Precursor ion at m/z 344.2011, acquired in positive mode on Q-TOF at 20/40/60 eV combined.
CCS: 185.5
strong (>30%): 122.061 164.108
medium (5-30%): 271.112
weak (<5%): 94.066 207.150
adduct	[M+H]+
formula	C16H29N3O3S
smiles	CCN(CC)S(=O)(=O)CCNC(=O)c1cc(C)n(C(C)C)c1C
